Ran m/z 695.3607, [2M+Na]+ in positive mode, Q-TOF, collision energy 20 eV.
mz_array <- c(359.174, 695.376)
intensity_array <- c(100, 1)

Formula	C18H25FN2O3
